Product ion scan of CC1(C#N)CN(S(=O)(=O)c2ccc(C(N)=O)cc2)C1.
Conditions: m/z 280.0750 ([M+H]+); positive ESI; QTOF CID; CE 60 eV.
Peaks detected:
Abundant, above 30% of base peak at m/z 75.0227 [C6H3+], 103.0178 [C7H3O+], 104.0254, 77.0383 [C6H5+].
Less abundant, 5-30% at m/z 121.0527 [C7H7NO+], 105.0328 [C7H5O+], 74.0152 [C6H2+], 132.0450.
CCS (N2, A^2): 157.3
